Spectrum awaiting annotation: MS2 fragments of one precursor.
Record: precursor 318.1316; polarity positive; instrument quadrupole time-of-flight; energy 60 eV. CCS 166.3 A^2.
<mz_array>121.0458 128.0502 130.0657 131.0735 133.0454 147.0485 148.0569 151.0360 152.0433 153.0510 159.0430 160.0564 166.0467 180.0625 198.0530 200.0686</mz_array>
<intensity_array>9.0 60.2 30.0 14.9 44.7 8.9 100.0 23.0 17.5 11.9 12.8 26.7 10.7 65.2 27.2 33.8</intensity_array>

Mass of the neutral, [M+H]+ basis: 318.1316 - 1.0073 = 317.1243 Da
Of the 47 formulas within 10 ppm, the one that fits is C15H18F3NO3 (+1.4 ppm, RDBE 6).
Reading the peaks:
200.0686 C10H9F3N+, loss of C5H10O3
198.0530 C10H7F3N+, loss of C5H12O3
180.0625 C10H8F2N+, loss of C5H11FO3
152.0433 C9H6F2+, loss of C6H13FNO3
131.0735 C9H9N+, loss of C6H10F3O3
The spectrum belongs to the C15H18F3NO3 compound CCC(C(=O)O)N1CCOC(c2ccccc2C(F)(F)F)C1.
